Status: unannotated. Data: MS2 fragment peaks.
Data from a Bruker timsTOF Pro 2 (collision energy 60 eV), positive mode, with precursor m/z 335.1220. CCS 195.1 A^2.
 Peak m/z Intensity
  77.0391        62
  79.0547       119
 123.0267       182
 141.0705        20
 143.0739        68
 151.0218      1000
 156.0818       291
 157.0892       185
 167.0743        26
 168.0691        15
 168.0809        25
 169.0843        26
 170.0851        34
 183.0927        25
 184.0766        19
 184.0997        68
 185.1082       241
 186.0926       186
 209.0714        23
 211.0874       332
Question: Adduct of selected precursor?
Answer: [M+H]+
Question: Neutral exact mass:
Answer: 334.1140
Question: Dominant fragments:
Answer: 211.0874 C13H11N2O+, 156.0818 C11H10N+, 151.0218 C8H7OS+
Question: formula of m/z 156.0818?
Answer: C11H10N+
Question: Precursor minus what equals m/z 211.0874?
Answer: C7H8S
Question: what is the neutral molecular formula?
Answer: C20H18N2OS
Question: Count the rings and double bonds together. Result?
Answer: 13
Question: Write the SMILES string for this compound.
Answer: Cc1cc(NC(=O)c2cc3c(s2)CCC3)ccc1-c1ccncc1
